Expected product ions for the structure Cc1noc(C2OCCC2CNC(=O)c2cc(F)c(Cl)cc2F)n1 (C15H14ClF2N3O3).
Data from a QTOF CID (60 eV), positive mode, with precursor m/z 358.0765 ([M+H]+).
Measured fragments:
mz,intensity
83.0498,51
96.9842,2
112.0122,4
146.9812,54
174.9772,100
